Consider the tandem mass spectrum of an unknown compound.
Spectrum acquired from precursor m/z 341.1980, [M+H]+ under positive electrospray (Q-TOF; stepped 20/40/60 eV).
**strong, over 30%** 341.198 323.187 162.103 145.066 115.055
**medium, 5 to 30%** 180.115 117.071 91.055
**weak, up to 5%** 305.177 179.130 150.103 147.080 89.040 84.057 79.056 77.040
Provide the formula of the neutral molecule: C19H24N4O2
Elucidated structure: Cn1cnnc1C1CC(O)C(CNC(=O)c2cccc(C3CC3)c2)C1
